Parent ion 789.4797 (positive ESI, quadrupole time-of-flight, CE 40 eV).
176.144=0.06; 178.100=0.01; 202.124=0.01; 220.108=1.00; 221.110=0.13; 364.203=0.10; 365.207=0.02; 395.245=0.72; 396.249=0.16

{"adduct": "[2M+H]+", "formula": "C23H30N4O2", "smiles": "CN1C(=O)CCC(C(=O)N2CCC(Cc3ccccc3)CC2)C1c1cnn(C)c1"}
